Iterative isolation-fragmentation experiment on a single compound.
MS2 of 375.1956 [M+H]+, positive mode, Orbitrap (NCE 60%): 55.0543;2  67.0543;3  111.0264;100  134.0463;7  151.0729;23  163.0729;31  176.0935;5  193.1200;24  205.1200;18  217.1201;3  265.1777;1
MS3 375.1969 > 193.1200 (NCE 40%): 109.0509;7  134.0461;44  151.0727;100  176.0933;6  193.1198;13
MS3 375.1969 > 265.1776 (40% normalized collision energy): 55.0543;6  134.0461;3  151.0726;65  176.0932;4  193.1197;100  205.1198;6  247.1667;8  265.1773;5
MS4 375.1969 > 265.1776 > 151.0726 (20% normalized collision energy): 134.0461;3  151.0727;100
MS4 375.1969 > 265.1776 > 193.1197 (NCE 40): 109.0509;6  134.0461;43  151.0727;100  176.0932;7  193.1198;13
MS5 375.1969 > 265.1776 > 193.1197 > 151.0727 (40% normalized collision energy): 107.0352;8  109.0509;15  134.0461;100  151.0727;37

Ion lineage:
C18H27N6OS+ -(C10H14OS)-> C8H13N6+
C18H27N6OS+ -(C6H6S)-> C12H21N6O+ -(C4H8O)-> C8H13N6+ -(C3H6)-> C5H7N6+
1. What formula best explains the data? C18H26N6OS
2. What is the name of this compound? GV-58
3. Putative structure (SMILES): CCCn1cnc2c(NCc3ccc(C)s3)nc(NC(CC)CO)nc21
